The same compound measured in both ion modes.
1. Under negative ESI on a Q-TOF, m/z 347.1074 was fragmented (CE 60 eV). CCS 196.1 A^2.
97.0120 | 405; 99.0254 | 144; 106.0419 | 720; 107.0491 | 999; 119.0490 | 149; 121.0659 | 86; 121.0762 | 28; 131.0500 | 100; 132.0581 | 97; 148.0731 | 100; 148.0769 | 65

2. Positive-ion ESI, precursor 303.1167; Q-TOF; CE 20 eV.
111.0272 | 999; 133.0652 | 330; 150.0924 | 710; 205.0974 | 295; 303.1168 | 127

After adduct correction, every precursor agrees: 302.1092 from 347.1074 as [M+HCOO]-, 302.1094 from 303.1167 as [M+H]+.
FORMULA: C16H18N2O2S
FRAGMENTS: from the [M+HCOO]- precursor, 119.0490 C8H7O-, 107.0491 C7H7O-, 106.0419 C7H6O-, 99.0254 C8H3-, 97.0120 C5H5S-
NAME: 1-(3,4-dihydro-2H-1-benzopyran-3-yl)-3-[(3-methylthiophen-2-yl)methyl]urea
SMILES: Cc1ccsc1CNC(=O)NC1COc2ccccc2C1
